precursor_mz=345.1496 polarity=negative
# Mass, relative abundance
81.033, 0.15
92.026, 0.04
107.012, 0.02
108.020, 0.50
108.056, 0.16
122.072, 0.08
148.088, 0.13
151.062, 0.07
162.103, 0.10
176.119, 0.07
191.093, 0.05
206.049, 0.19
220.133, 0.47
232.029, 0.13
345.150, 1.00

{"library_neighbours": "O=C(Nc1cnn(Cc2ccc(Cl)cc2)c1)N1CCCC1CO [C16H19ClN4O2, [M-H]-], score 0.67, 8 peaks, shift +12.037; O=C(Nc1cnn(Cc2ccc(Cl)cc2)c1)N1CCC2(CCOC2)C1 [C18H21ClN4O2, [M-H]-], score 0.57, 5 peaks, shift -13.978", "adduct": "[M-H]-", "formula": "C18H23ClN4O", "precursor_ion": "C18H22ClN4O-", "name": "1-{1-[(4-chlorophenyl)methyl]-1H-pyrazol-4-yl}-3-(2-cyclopropylethyl)-3-ethylurea", "smiles": "CCN(CCC1CC1)C(=O)Nc1cnn(Cc2ccc(Cl)cc2)c1", "instrument": "Bruker timsTOF Pro 2", "collision_energy": "20/40/60 eV combined", "ccs": "195.0"}
